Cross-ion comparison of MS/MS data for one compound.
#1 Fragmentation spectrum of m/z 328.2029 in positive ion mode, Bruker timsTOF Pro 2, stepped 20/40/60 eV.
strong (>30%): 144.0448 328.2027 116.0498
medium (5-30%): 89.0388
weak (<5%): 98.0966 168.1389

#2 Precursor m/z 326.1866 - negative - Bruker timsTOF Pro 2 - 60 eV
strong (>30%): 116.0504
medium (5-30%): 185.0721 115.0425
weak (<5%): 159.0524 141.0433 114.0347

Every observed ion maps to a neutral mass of 327.1956 from 328.2029 as [M+H]+, 327.1939 from 326.1866 as [M-H]-.
Neutral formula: C19H25N3O2. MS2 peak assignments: from the [M-H]- precursor, 185.0721 C11H9N2O-; 116.0504 C8H6N-; 115.0425 C8H5N-. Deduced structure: O=C(NC1CCN(CC2CCOC2)CC1)c1ccc2[nH]ccc2c1. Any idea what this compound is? N-{1-[(oxolan-3-yl)methyl]piperidin-4-yl}-1H-indole-5-carboxamide.
